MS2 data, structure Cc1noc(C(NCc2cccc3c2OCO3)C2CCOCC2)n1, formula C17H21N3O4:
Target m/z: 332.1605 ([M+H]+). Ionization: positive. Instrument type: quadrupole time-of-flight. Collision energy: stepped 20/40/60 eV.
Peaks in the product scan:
# SHORT (up to 5%)
79.054
# MEDIUM (5 to 30%)
77.039 105.034
# TALL (over 30%)
135.044 248.129
